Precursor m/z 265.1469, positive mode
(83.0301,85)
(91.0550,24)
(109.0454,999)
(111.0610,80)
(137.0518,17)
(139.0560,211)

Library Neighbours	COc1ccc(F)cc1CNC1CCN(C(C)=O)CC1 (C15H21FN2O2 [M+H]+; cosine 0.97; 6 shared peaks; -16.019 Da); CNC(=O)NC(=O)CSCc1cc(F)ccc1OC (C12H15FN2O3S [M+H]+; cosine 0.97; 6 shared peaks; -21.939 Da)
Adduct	[M+H]+
Candidate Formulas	C13H17FN4O (+3.7 ppm), C12H21FO5 (+8.8 ppm), C10H21FN4OS (-9.0 ppm); 13 CHNOPSFCl formulas within 10 ppm
Formula	C13H17FN4O
Fragments	139.0560 C8H8FO+, 111.0610 C7H8F+, 109.0454 C7H6F+, 83.0301 C5H4F+
Diagnostic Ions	109.0454 = fluorobenzyl
Groups	methoxy, benzene ring, aryl fluoride
Smiles	COc1ccc(F)cc1CNc1nnc(C(C)C)[nH]1
Instrument	Bruker timsTOF Pro 2
Collision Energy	40 eV
